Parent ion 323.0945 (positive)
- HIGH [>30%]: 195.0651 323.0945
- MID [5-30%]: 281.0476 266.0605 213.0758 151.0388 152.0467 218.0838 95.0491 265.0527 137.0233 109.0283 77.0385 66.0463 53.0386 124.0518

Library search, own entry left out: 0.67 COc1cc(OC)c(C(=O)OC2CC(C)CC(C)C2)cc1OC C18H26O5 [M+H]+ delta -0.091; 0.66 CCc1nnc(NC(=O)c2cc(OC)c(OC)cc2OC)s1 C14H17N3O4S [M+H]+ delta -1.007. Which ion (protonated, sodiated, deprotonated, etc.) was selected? [M+H-H2O]+. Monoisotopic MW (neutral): 340.0979. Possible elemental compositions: C19H17ClN2O2 (-0.2 ppm), C10H18F5N2O3P (+0.8 ppm), C12H16F4N4OS (-0.9 ppm); 44 CHNOPSFCl formulas within 5 ppm. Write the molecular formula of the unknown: C19H17ClN2O2. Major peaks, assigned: 281.0476 C16H10ClN2O+; 265.0527 C16H10ClN2+; 218.0838 C15H10N2+; 77.0385 C6H5+. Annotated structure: CCCN1C(=O)C(O)(c2c[nH]c3ccccc23)c2cc(Cl)ccc21. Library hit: 5-chloro-1-propyl-3-hydroxy-1,3-dihydro-3,3'-(1'H,2H)-bisindol-2-one. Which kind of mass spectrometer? Orbitrap ID-X, MSn scans merged into one pseudo-MS2. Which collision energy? merged NCE 20/40/45/60.
